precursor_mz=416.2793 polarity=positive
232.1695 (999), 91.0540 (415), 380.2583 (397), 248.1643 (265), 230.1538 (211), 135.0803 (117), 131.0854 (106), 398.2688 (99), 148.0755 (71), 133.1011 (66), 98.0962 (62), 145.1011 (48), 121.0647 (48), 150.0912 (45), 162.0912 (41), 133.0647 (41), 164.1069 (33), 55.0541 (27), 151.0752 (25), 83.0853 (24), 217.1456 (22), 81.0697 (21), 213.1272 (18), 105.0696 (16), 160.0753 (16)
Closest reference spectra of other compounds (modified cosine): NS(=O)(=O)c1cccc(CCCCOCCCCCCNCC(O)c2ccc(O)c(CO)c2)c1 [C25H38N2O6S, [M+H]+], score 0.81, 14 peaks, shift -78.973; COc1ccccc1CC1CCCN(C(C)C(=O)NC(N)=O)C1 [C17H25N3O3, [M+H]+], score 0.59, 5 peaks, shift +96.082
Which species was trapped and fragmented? [M+H]+
Calculate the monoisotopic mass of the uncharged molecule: 415.2723
Which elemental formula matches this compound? C25H37NO4
Fragment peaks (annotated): 398.2688 C25H36NO3+; 380.2583 C25H34NO2+; 248.1643 C15H22NO2+; 232.1695 C15H22NO+; 230.1538 C15H20NO+; 135.0803 C9H11O+; 131.0854 C10H11+; 91.0540 C7H7+
State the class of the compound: Benzenoids > Benzene and substituted derivatives > Benzyl alcohols
Q: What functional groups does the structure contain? phenol; alcohol; secondary amine; benzene ring
Please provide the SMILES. OCc1cc(C(O)CNCCCCCCOCCCCc2ccccc2)ccc1O
Which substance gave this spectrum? salmeterol
Instrument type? Orbitrap ID-X
Energy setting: NCE 30
